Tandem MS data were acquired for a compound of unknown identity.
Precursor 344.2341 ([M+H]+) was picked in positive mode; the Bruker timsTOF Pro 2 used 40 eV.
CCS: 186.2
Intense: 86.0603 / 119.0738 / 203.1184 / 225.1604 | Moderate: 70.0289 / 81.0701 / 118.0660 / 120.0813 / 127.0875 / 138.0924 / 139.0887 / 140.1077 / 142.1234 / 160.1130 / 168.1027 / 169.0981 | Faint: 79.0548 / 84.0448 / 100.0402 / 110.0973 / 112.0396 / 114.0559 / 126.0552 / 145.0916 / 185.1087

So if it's [M+H]+, the molecule itself is 344.2341 - 1.0073 = 343.2268 Da.
Filtering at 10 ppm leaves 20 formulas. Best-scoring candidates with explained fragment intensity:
C17H30FN3O3 -0.9 ppm, 81%
C20H29N3O2 +2.5 ppm, 99%
C13H26FN9O +7.0 ppm, 98%
C17H33N3O2S -7.4 ppm, 80%
Fragment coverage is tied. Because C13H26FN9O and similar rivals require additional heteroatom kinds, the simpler C20H29N3O2 is chosen (+2.5 ppm; RDBE 8).
Assigned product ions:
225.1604 C12H21N2O2+, loss of C8H9N
203.1184 C12H15N2O+, loss of C8H15NO
169.0981 C8H13N2O2+, loss of C12H17N
160.1130 C11H14N+, loss of C9H16N2O2
120.0813 C8H10N+, loss of C12H20N2O2
119.0738 C8H9N+, loss of C12H21N2O2
86.0603 C4H8NO+, loss of C16H22N2O
Substructure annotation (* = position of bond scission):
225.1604 *C(C)CNC(=O)N1CCOCC1CC1CC1
203.1184 *C(=O)NCC(C)N1CCc2ccccc21
169.0981 *C(C)CNC(=O)N1CCOCC1*
160.1130 *CC(C)N1CCc2ccccc21
Conclusion: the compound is CC(CNC(=O)N1CCOCC1CC1CC1)N1CCc2ccccc21, formula C20H29N3O2.
